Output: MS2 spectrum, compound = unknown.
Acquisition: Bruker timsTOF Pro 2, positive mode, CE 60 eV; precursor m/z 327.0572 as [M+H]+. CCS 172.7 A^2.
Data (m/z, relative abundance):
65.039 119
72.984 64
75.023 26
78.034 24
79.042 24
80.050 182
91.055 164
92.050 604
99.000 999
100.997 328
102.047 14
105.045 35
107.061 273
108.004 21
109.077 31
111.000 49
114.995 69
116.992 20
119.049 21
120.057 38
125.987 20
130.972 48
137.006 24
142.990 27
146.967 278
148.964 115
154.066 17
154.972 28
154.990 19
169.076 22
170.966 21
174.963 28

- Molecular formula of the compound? C14H15ClN2O3S
- What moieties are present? sulfonamide, benzene ring, pyridine, aryl chloride
- Tentative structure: CCOc1ccc(Cl)cc1S(=O)(=O)NCc1ccccn1
